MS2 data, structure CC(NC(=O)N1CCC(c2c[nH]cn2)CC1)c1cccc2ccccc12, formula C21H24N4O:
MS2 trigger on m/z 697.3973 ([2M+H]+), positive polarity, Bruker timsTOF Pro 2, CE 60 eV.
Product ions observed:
- abundant (above 30% of base peak): 155.084 [C12H11+] 178.097 [C9H12N3O+] 195.125 [C9H15N4O+]
- less abundant (5-30%): 155.095
